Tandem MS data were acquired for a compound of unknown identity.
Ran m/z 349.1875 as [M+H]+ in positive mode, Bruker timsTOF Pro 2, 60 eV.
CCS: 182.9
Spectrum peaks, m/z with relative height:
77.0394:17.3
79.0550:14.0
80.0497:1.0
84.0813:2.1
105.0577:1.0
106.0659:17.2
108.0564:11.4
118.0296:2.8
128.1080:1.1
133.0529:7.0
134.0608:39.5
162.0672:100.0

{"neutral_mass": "348.1798", "precursor_ion": "C17H25N4O4+", "fragments": "162.0672 C8H8N3O+, 134.0608 C8H8NO+, 108.0564 C5H6N3+, 106.0659 C7H8N+, 79.0550 C6H7+", "formula": "C17H24N4O4", "rdbe": "8", "groups": "amide; methoxy; morpholine; pyrazole; pyrimidine", "smiles": "COCC1CN(C(=O)Cc2c(C)[nH]c3ccnn3c2=O)CC(C)(C)O1"}
